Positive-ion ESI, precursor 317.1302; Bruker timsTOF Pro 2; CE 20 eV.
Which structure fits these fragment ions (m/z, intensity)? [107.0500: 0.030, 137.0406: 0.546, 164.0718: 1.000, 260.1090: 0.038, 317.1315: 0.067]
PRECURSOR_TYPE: [M+H]+
Best-fit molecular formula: C17H17FN2O3
Inferred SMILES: C(NC(=O)c1ccc(F)c(C)c1)c1cccc(OCC(N)=O)c1
